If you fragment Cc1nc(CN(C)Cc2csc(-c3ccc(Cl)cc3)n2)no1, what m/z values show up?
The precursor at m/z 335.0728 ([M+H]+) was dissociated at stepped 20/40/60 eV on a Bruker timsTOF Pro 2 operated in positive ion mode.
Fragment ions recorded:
m=70.996 i=5
m=138.012 i=10
m=207.999 i=100 = C10H7ClNS+
m=251.041 i=50 = C12H12ClN2S+
m=335.074 i=5 = C15H16ClN4OS+
CCS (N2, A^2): 176.4
